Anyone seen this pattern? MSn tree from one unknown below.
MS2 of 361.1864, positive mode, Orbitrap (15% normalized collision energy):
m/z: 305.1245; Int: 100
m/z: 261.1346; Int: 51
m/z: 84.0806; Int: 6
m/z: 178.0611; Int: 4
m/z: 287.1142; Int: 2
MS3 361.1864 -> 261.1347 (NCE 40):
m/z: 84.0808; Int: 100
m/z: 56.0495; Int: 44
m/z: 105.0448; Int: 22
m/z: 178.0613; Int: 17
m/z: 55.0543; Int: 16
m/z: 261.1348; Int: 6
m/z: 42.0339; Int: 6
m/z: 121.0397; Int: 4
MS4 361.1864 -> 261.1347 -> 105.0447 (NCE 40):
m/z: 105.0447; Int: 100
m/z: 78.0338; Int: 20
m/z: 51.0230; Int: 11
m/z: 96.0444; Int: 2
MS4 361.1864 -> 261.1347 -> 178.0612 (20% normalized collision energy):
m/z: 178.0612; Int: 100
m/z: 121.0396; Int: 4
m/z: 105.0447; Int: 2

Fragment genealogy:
C18H25N4O4+ -(C5H8O2)-> C13H17N4O2+ -(C7H12N2O2)-> C6H5N2+
C18H25N4O4+ -(C5H8O2)-> C13H17N4O2+ -(C5H9N)-> C8H8N3O2+
Adduct: [M+H]+
MolecularFormula: C18H24N4O4
Structure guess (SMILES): CC(C)(C)OC(=O)N1CCC(OCc2nc(-c3ccncc3)no2)CC1
Substance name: 1-Piperidinecarboxylic acid, 4-[3-(4-pyridinyl)-1,2,4-oxadiazol-5-yl]methoxy]-, 1,1-dimethylethyl ester
